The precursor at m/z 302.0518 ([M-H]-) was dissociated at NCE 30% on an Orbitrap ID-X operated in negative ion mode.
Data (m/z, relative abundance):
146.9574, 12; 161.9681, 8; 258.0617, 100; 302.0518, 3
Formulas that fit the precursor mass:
C12H12ClF2N3O2 (+1.5 ppm), C12H17NO4S2 (-2.7 ppm), C17H15Cl2N (+3.0 ppm), C12H9N5O5 (-4.3 ppm), C8H10F5N5S (+4.5 ppm); 25 CHNOPSFCl formulas within 5 ppm
Formula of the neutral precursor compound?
C12H17NO4S2
Peak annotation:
258.0617 C11H16NO2S2-, 161.9681 C4H4NO2S2-, 146.9574 C4H3O2S2-
Please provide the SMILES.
O=S(=O)(c1cccs1)N1CCC(C(=O)O)(C(C)C)C1
